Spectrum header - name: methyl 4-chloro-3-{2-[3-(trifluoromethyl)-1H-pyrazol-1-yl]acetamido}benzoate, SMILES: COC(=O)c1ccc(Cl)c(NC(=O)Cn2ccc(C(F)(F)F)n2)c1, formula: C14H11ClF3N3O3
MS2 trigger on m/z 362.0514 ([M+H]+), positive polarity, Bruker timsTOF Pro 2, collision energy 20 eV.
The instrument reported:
- up to 5%: 186.0323
- 5 to 30%: 198.0320 [C9H9ClNO2+], 294.0486 [C13H7F3N3O2+], 342.0452 [C14H11ClF2N3O3+], 362.0514 [C14H12ClF3N3O3+]
- over 30%: 149.0327 [C5H4F3N2+], 330.0255 [C13H8ClF3N3O2+]
CCS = 176.8
